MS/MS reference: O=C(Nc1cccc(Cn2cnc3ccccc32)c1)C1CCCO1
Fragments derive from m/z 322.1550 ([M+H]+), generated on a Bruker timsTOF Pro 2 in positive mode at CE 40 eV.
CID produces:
#1 (176.1077, 100%) (C11H14NO+)
#2 (158.0971, 8%) (C11H12N+)
#3 (148.0766, 11%) (C9H10NO+)
#4 (143.0740, 9%) (C10H9N+)
#5 (134.0611, 16%) (C8H8NO+)
#6 (132.0822, 6%) (C9H10N+)
#7 (131.0865, 4%)
#8 (130.0661, 9%) (C9H8N+)
#9 (120.0817, 5%) (C8H10N+)
#10 (108.0820, 14%) (C7H10N+)
#11 (106.0663, 23%) (C7H8N+)
#12 (91.0554, 6%) (C7H7+)
Collision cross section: 181.7
